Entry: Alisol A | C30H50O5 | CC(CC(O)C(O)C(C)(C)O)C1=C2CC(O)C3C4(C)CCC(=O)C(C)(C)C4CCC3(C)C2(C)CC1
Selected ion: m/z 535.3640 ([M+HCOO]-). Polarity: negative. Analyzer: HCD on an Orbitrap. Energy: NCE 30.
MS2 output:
m/z 44.998 (I 100); m/z 471.347 (I 9) C30H47O4-; m/z 489.359 (I 2) C30H49O5-; m/z 535.364 (I 7)
